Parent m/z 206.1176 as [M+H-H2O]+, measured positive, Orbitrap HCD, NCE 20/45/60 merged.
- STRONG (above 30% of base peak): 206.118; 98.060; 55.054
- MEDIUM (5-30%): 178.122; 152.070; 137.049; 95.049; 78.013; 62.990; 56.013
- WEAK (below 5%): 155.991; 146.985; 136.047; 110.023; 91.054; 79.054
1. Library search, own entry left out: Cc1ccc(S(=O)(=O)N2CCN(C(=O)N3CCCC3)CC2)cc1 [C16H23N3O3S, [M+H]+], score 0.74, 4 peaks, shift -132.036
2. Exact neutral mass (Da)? 223.1208
3. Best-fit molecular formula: C12H17NO3
4. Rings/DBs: 5
5. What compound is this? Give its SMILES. O=C(O)C1CC=CCC1C(=O)N1CCCC1
